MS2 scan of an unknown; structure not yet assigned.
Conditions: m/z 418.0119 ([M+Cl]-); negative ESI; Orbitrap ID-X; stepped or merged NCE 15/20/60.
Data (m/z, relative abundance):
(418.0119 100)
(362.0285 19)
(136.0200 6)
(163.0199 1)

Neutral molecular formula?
C17H12F3NO4S
Can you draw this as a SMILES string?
CS(=O)(=O)c1ccc(Oc2cc(F)cc(C#N)c2)c2c1C(O)C(F)(F)C2
